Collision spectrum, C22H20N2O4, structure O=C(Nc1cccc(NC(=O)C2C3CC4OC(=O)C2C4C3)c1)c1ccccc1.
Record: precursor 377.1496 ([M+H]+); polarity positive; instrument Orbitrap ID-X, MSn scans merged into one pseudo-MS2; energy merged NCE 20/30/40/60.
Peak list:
[51.0229 0.246]
[77.0384 0.365]
[91.0539 0.137]
[93.0695 0.310]
[95.0490 0.219]
[105.0333 1.000]
[110.0598 0.245]
[183.0651 0.065]
[213.1022 0.842]
[255.1128 0.038]
[359.1389 0.061]
[377.1496 0.113]
